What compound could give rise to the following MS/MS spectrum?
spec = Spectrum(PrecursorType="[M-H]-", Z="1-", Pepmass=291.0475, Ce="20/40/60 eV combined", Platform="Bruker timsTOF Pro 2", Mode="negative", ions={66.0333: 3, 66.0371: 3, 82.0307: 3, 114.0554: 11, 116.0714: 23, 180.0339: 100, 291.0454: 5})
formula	C10H16N2O4S2
smiles	CCc1ncc(S(=O)(=O)N2CC(O)C(OC)C2)s1
